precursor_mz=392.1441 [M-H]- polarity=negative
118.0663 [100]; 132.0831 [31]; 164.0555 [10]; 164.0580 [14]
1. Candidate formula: C22H23N3O2S
2. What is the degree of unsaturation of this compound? 13
3. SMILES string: Cc1ccc(-c2ncco2)cc1NC(=O)C(c1ccccc1)N1CCSCC1
4. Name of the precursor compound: N-[2-methyl-5-(1,3-oxazol-2-yl)phenyl]-2-phenyl-2-(thiomorpholin-4-yl)acetamide
5. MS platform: Bruker timsTOF Pro 2
6. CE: 40 eV
7. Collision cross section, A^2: 202.1
